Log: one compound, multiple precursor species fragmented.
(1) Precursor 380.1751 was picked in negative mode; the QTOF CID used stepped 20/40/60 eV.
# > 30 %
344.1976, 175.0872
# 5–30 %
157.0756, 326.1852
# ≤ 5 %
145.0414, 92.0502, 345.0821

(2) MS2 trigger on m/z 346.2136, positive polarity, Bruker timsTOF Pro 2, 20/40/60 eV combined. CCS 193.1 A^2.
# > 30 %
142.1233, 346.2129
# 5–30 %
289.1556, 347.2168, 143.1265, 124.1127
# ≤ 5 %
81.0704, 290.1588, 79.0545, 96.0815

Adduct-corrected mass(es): 345.2057 from 380.1751 as [M+Cl]-; 345.2063 from 346.2136 as [M+H]+.
Formula: C19H27N3O3
Fragments: from the [M+Cl]- precursor, 344.1976 C19H26N3O3-; 326.1852 C19H24N3O2-; 175.0872 C10H11N2O-; 157.0756 C10H9N2-
Smiles: O=C(CN1CCCC(CCO)C1)Nc1ccccc1C(=O)NC1CC1
Name: N-cyclopropyl-2-{2-[3-(2-hydroxyethyl)piperidin-1-yl]acetamido}benzamide
